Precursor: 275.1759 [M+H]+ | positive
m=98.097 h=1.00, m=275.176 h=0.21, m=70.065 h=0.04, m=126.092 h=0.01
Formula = C16H22N2O2
Precursor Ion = C16H23N2O2+
Fragments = 98.097 C6H12N+; 70.065 C4H8N+
Smiles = CCN(CC(=O)N1CCCc2cccc(O)c21)C1CC1
Instrument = Bruker timsTOF Pro 2
Collision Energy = 20/40/60 eV combined
Ccs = 164.0
